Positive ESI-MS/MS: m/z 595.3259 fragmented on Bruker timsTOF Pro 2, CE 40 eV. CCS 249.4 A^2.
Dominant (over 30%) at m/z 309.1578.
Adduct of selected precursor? [2M+Na]+. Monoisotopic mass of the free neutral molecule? 286.1681. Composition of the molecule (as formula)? C17H22N2O2.
